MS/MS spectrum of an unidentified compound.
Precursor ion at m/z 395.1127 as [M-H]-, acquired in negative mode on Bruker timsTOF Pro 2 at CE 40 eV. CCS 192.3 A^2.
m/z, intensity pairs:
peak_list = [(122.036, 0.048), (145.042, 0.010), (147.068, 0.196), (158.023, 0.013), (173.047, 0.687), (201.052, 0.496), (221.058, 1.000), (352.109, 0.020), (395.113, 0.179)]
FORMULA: C21H15F3N4O
SMILES: n12cc(NC(=O)c3ccccc3-c3ccc(C(F)(F)F)cc3)ccc1nc(C)n2
